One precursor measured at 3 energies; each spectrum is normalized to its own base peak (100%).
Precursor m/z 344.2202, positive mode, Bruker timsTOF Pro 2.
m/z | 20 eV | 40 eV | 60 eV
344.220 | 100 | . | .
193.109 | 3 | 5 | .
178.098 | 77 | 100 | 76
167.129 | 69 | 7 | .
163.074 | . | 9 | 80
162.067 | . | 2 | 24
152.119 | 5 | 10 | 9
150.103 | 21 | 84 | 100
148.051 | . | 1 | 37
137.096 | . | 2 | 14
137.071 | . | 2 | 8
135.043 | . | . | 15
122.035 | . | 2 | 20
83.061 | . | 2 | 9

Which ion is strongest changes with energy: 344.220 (C17H26N7O+) at the low end, 150.103 (C8H12N3+) at the high end.
Q: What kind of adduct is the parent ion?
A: [M+H]+
Q: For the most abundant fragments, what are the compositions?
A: 178.098 C9H12N3O+, 167.129 C8H15N4+, 162.067 C8H8N3O+, 152.119 C8H14N3+, 150.103 C8H12N3+, 148.051 C7H6N3O+, 122.035 C5H4N3O+
Q: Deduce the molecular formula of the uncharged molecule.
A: C17H25N7O
Q: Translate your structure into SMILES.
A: CCc1nc2n(n1)CCCC2NC(=O)Nc1cnc(C(C)(C)C)nc1
